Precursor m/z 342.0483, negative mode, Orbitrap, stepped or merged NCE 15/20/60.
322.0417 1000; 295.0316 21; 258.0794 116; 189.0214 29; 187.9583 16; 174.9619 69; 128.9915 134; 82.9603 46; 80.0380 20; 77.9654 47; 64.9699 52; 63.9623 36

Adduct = [M-H]-
Neutral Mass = 343.0558
Formula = C14H15ClFN3O2S
Fragments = 322.0417 C14H13ClN3O2S-; 174.9619 C6H4ClO2S-; 128.9915 C6H3ClF-; 77.9654 NO2S-; 64.9699 HO2S-; 63.9623 O2S-
Rdbe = 8
Smiles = c1cc(F)c(S(=O)(=O)N2CCCC(c3ncc[nH]3)C2)cc1Cl
Name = 1-(5-chloro-2-fluorobenzenesulfonyl)-3-(1H-imidazol-2-yl)piperidine
